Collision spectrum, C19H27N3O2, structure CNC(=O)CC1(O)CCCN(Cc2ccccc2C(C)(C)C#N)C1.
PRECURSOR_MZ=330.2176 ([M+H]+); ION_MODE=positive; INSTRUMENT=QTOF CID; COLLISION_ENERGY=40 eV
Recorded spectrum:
91.0552 5 C7H7+
96.0819 5 C6H10N+
117.0644 5
131.0861 20 C10H11+
143.0736 18 C10H9N+
158.0971 100 C11H12N+
253.1707 46 C17H21N2+
312.2081 10 C19H26N3O+
Collision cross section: 177.2
